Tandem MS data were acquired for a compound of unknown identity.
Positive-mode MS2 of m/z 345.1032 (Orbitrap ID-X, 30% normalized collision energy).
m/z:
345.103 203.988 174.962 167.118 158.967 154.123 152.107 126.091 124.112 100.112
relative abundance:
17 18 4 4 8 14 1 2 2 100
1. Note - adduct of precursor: [M+H]+
2. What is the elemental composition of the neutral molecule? C15H21ClN2O3S
3. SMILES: C(=O)(CCNS(=O)(=O)c1ccc(Cl)cc1)N1CCC(C)CC1
